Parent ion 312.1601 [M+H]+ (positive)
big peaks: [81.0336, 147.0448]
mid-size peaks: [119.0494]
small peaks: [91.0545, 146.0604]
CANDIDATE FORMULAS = C12H21N7OS (0.0 ppm), C19H21NO3 (+2.2 ppm), C13H23F2NO5 (-5.2 ppm), C17H18FN5 (-5.8 ppm), C12H26NO6P (+9.8 ppm); 28 CHNOPSFCl formulas within 10 ppm
FORMULA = C19H21NO3
FRAGMENTS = 147.0448 C9H7O2+, 119.0494 C8H7O+, 81.0336 C5H5O+
SMILES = C1CCCC1N(Cc1ccco1)C(=O)c1ccc2c(c1)CCO2
INSTRUMENT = Bruker timsTOF Pro 2
COLLISION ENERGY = 40 eV
CCS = 173.7
